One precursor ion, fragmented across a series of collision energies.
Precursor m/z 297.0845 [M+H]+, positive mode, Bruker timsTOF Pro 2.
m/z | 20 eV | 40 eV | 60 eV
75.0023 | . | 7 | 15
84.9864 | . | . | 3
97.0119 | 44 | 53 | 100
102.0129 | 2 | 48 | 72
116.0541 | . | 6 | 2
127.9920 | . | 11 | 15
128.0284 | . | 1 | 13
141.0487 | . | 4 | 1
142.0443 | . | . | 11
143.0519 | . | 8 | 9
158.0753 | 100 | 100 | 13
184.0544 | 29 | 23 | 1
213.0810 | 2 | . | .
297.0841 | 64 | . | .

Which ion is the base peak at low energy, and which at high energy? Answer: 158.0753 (C6H12N3S+) and 97.0119 (C5H5S+), respectively.
What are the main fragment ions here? 184.0544 C7H10N3OS+; 158.0753 C6H12N3S+; 142.0443 C5H8N3S+; 127.9920 C3H2N3OS+; 102.0129 C2H4N3S+; 97.0119 C5H5S+
Predicted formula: C12H16N4OS2
Elucidated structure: CC(C)(C)c1nnc(NC(=O)NCc2cccs2)s1
